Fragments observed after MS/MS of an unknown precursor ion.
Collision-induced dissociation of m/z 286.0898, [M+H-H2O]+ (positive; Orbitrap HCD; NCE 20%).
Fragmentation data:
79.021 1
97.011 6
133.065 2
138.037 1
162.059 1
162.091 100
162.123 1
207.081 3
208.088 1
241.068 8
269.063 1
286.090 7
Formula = C16H17NO3S
Smiles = O=C(Cc1ccsc1)NCC(O)c1ccc2c(c1)CCO2
